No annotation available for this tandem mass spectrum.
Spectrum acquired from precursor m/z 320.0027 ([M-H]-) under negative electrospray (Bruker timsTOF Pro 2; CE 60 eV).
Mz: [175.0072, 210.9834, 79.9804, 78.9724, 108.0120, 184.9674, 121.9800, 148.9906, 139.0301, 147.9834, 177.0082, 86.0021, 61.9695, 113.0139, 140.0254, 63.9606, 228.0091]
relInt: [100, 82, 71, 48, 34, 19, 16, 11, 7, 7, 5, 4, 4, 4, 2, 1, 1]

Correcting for [M-H]-, the parent compound comes out at 320.0027 + 1.0073 = 321.0100 Da.
Mass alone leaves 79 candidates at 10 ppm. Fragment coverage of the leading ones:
C9H9ClFN5O3S +0.3 ppm, 100%
C8H9FN5O4PS +0.9 ppm, 100%
C11H13Cl2N3O2S -1.8 ppm, 98%
C12H8ClN5O2S +3.9 ppm, 100%
C11H8N5O3PS +4.5 ppm, 100%
Explained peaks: C11H13Cl2N3O2S ties C12H8ClN5O2S. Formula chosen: C11H13Cl2N3O2S (-1.8 ppm, RDBE 6).
Fragments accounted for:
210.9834 C9H5Cl2N2-, loss of C2H7NO2S
184.9674 C7H3Cl2N2-, loss of C4H9NO2S
175.0072 C9H4ClN2-, loss of C2H8ClNO2S
148.9906 C7H2ClN2-, loss of C4H10ClNO2S
139.0301 C9H3N2-, loss of C2H9Cl2NO2S
108.0120 C2H6NO2S-, loss of C9H6Cl2N2
79.9804 H2NO2S-, loss of C11H10Cl2N2
Taken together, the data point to CCS(=O)(=O)NC(C)c1nc2cc(Cl)c(Cl)cc2[nH]1 (C11H13Cl2N3O2S).
